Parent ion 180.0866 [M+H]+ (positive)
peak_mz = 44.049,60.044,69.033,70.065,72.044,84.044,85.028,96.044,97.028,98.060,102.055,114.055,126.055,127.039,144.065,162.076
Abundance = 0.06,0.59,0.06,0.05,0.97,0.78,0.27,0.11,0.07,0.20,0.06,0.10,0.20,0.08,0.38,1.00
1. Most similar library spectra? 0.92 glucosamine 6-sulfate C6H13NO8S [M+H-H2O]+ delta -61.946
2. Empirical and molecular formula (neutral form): C6H13NO5
3. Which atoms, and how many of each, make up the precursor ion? C6H14NO5+
4. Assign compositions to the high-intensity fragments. 162.076 C6H12NO4+; 144.065 C6H10NO3+; 84.044 C4H6NO+; 72.044 C3H6NO+; 60.044 C2H6NO+
5. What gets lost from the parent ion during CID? H2O (water) to 162.076; H4O2 (two waters) to 144.065
6. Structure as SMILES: NC(C(O)C=O)C(O)C(O)CO
7. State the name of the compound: Kanosamine
8. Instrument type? Orbitrap ID-X
9. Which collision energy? NCE 20%
